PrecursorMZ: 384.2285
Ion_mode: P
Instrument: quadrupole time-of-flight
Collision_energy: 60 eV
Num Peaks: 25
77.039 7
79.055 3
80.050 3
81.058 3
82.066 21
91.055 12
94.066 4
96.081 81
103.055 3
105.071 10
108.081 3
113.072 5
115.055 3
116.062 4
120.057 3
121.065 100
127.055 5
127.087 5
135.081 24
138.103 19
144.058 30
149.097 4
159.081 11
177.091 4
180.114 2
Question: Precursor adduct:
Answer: [M+H]+
Question: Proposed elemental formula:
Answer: C22H29N3O3
Question: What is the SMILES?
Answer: n1nc(C23CCC2CCN3C(=O)CCCc2ccc(OC)cc2)oc1C(C)C
